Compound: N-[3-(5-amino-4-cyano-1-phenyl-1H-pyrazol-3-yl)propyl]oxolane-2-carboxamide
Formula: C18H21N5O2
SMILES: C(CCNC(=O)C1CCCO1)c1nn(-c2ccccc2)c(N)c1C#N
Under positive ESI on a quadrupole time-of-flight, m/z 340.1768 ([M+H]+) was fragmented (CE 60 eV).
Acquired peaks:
71.0491 (999), 77.0381 (144), 104.0498 (154), 131.0605 (422), 143.0604 (161), 155.0612 (581), 156.0611 (354), 157.0642 (322), 159.0915 (641), 168.0690 (215), 170.0725 (364), 171.0925 (186), 180.0566 (141), 181.0759 (314), 183.0924 (348), 184.0952 (174), 197.0826 (601), 207.0794 (145), 208.0857 (206), 225.1138 (380)
CCS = 185.7
